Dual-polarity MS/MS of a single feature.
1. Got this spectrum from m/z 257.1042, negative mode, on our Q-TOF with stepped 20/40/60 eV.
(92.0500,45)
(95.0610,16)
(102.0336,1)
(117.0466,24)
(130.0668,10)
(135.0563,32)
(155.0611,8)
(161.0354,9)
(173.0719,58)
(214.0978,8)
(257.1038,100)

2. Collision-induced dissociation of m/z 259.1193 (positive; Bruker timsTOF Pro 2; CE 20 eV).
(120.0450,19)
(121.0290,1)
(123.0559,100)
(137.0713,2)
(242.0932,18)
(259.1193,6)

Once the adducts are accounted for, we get 258.1115 from 257.1042 as [M-H]-; 258.1120 from 259.1193 as [M+H]+.
Formula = C13H14N4O2
Fragments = from the [M-H]- precursor, 161.0354 C8H5N2O2-, 135.0563 C7H7N2O-, 117.0466 C7H5N2-, 95.0610 C5H7N2-, 92.0500 C6H6N-
Smiles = O=C(Nc1ccc(C(N)=O)cc1)c1n[nH]c(C)c1C
